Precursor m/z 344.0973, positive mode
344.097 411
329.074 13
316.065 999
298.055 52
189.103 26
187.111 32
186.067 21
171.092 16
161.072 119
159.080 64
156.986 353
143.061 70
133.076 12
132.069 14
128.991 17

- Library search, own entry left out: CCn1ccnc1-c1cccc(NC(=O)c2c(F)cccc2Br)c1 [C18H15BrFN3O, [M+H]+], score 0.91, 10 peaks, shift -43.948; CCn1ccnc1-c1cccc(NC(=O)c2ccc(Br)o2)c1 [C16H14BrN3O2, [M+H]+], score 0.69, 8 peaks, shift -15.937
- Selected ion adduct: [M+H]+
- How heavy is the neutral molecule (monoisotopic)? 343.0888
- Candidate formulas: C18H15ClFN3O (+3.7 ppm), C15H19ClFN3OS (-6.2 ppm), C21H14ClN3 (+7.0 ppm); 80 CHNOPSFCl formulas within 10 ppm
- Which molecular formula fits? C18H15ClFN3O
- Precursor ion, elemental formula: C18H16ClFN3O+
- Which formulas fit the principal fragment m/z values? 316.065 C16H12ClFN3O+, 298.055 C16H10ClFN3+, 156.986 C7H3ClFO+
- Translate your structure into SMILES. CCn1ccnc1-c1cccc(NC(=O)c2cccc(Cl)c2F)c1
- Compound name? 3-chloro-N-[3-(1-ethyl-1H-imidazol-2-yl)phenyl]-2-fluorobenzamide
- Which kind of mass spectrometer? Bruker timsTOF Pro 2
- Energy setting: 40 eV
